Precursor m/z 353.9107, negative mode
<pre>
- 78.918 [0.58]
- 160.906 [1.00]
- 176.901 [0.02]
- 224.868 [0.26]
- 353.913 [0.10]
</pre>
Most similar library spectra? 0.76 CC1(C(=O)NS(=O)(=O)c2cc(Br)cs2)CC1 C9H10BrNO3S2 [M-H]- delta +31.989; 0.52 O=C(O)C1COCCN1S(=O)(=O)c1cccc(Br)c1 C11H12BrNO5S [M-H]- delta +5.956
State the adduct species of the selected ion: [M-H]-
Formula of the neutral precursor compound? C9H10BrNO5S2
Diagnostic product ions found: 78.918 = bromide
In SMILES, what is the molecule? O=C(O)C1COCCN1S(=O)(=O)c1sccc1Br
Which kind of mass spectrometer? Bruker timsTOF Pro 2
CE: 20/40/60 eV combined
CCS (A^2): 179.0
